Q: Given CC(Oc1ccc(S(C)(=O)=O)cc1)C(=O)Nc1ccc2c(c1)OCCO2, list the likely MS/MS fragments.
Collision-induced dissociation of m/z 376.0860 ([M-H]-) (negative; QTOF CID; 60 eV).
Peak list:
(92.027 83) [C6H4O-] (108.022 100) [C6H4O2-] (141.058 7) (155.989 82) [C6H4O3S-] (169.054 12) (171.013 46) [C7H7O3S-] (197.048 11) (248.039 5)
